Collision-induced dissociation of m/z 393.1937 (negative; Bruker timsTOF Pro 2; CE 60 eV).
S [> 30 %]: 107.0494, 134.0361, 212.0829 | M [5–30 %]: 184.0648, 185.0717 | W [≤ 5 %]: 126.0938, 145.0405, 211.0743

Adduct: [M-H]-
Neutral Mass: 394.2005
Formula: C22H26N4O3
Precursor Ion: C22H25N4O3-
Fragments: 212.0829 C12H10N3O-, 134.0361 C6H4N3O-, 107.0494 C7H7O-
Smiles: O=C(CCNC(=O)C1CCCCC1)Nc1ccc(NC(=O)c2ccccc2)nc1
